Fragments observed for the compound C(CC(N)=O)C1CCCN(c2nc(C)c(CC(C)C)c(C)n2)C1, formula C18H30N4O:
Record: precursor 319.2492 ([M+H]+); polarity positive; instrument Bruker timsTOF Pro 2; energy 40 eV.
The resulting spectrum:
319.2497 ... 26 <C18H31N4O+>
302.2228 ... 29 <C18H28N3O+>
284.2123 ... 4 <C18H26N3+>
274.2279 ... 4 <C17H28N3+>
258.1969 ... 100 <C16H24N3+>
232.1811 ... 2 <C14H22N3+>
218.1658 ... 3 <C13H20N3+>
215.1422 ... 7
206.1656 ... 3 <C12H20N3+>
204.1498 ... 3 <C12H18N3+>
202.1341 ... 2 <C12H16N3+>
192.1499 ... 15 <C11H18N3+>
180.1501 ... 10 <C10H18N3+>
137.0952 ... 3
123.0811 ... 3 <C8H11O+>
95.0863 ... 4 <C7H11+>
CCS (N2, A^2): 180.0
